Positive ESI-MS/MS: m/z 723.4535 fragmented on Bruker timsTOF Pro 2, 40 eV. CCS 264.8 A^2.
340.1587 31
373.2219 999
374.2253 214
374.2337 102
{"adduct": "[2M+Na]+", "formula": "C18H30N4O3", "fragments": "373.2219 C18H30N4NaO3+"}
